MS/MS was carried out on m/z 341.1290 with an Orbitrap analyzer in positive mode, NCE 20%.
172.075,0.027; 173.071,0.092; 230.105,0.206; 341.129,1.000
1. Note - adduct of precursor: [M+H]+
2. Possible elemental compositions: C19H17FN2O3 (-1.8 ppm), C13H25ClN2O4S (-1.9 ppm), C12H22F5O3P (-2.8 ppm), C8H19F3N4O7 (+3.4 ppm), C9H18ClF5N6 (+4.6 ppm); 38 CHNOPSFCl formulas within 5 ppm
3. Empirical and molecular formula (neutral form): C19H17FN2O3
4. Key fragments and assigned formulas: 230.105 C13H14N2O2+; 173.071 C10H9N2O+
5. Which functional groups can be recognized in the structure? amide, benzene ring, pyridine, furan, aryl fluoride
6. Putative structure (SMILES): CC(Oc1ccccc1F)C(=O)NCc1cncc(-c2ccco2)c1
